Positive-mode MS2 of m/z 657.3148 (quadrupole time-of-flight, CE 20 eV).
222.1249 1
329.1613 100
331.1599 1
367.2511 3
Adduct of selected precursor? [2M+H]+
What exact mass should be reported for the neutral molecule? 328.1535
Which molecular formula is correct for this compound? C17H20N4O3
Can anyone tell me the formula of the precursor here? C34H41N8O6+
What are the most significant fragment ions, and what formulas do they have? 329.1613 C17H21N4O3+
Compound: N-methyl-4-{[1-(2-methyl-1H-pyrrole-3-carbonyl)pyrrolidin-3-yl]oxy}pyridine-2-carboxamide
What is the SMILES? CNC(=O)c1cc(OC2CCN(C(=O)c3cc[nH]c3C)C2)ccn1
